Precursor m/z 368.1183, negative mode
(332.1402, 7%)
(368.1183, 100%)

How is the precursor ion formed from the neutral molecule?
[M+Cl]-
Formula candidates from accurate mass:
C17H20FN3O3 (+0.1 ppm), C10H26ClFN5O2P (-2.3 ppm), C12H23F4N3OS (-2.7 ppm), C12H24ClN7S (-4.0 ppm); 24 CHNOPSFCl formulas within 5 ppm
What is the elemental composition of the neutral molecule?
C17H20FN3O3
Give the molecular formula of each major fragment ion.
332.1402 C17H19FN3O3-
Assigned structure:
Cc1noc(C2CC(O)C(CNC(=O)Cc3ccc(F)cc3)C2)n1
Which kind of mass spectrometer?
Orbitrap ID-X
Collision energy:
15% (normalized)
